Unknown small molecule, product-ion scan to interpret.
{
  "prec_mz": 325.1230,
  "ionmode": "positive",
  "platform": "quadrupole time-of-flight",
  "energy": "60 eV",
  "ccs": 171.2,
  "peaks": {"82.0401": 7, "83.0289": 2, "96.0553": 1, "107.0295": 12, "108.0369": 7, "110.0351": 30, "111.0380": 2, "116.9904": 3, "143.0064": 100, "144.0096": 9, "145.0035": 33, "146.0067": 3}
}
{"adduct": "[M+H]+", "formula": "C15H18ClFN4O", "smiles": "c1(CN(C)C(=O)Nc2ccnn2C(C)C)c(F)cccc1Cl"}
